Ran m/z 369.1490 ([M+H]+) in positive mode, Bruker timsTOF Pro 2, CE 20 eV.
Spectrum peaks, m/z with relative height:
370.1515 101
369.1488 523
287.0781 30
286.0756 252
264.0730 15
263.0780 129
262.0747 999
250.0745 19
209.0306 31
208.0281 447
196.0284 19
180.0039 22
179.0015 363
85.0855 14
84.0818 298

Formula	C20H21ClN4O
Smiles	Cc1cccc(NC2CCN(C(=O)c3n[nH]c4ccc(Cl)cc34)CC2)c1
